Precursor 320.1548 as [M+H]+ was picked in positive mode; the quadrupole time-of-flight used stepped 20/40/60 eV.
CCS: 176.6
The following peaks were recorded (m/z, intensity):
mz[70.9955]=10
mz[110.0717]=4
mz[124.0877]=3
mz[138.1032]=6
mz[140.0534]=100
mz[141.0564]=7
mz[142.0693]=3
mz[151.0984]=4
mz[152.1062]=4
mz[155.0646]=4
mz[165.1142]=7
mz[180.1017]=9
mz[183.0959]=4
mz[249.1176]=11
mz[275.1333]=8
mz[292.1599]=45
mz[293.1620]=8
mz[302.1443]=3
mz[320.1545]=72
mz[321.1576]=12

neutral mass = 319.1467
precursor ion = C15H22N5OS+
fragments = 292.1599 C14H22N5S+, 275.1333 C14H19N4S+, 180.1017 C8H12N4O+, 165.1142 C8H13N4+, 140.0534 C7H10NS+
neutral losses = CO (carbon monoxide) to 292.1599; CH3NO (formamide (or NH3 + CO)) to 275.1333
formula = C15H21N5OS
rdbe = 8
groups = lactam; tertiary amine; piperazine; pyrazole; thiazole
smiles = CC(C)c1nc(CN2CCN(c3cnn(C)c3)C(=O)C2)cs1
name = 1-(1-methyl-1H-pyrazol-4-yl)-4-{[2-(propan-2-yl)-1,3-thiazol-4-yl]methyl}piperazin-2-one
